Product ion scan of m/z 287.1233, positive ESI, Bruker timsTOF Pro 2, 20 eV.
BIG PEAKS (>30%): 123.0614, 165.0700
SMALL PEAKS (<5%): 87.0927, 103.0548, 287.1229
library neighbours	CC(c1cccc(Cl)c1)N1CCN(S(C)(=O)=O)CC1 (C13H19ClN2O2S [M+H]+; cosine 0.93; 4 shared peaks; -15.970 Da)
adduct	[M+H]+
formula	C13H19FN2O2S
smiles	CC(c1ccc(F)cc1)N1CCN(S(C)(=O)=O)CC1
